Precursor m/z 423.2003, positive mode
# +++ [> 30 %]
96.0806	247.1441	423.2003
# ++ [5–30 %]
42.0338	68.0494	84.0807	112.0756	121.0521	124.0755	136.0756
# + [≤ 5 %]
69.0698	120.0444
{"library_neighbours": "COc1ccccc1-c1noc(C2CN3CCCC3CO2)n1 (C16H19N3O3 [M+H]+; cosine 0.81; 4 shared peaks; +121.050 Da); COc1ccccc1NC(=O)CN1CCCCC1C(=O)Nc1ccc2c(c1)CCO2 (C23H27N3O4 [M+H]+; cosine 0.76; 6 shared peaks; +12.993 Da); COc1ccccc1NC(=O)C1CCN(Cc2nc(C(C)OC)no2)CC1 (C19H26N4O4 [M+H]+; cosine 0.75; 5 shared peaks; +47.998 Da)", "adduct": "[M+H]+", "neutral_mass": "422.1930", "formula": "C21H25F3N4O2", "fragments": "247.1441 C14H19N2O2+, 136.0756 C8H10NO+, 112.0756 C6H10NO+, 96.0806 C6H10N+, 68.0494 C4H6N+", "smiles": "COc1ccccc1NC(=O)CN1CCCC(N(C)c2ncccc2C(F)(F)F)C1", "instrument": "Orbitrap ID-X, MSn scans merged into one pseudo-MS2", "collision_energy": "merged NCE 15/20/30/40/60"}
